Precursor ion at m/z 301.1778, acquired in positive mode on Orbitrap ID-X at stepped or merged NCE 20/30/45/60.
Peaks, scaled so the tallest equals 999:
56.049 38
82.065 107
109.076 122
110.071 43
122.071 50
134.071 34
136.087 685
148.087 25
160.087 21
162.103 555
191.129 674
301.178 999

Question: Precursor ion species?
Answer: [M+H]+
Question: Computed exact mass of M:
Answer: 300.1699
Question: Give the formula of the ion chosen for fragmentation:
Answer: C15H21N6O+
Question: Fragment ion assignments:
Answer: 191.129 C10H15N4+, 162.103 C9H12N3+, 136.087 C7H10N3+, 122.071 C6H8N3+, 82.065 C5H8N+
Question: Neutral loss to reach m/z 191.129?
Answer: C5H6N2O
Question: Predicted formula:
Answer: C15H20N6O
Question: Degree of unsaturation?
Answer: 9
Question: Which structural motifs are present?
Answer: tertiary amine; aniline nitrogen; piperazine; pyrimidine
Question: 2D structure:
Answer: Cc1cc(N2CCN(Cc3nnc(C4CC4)o3)CC2)ncn1
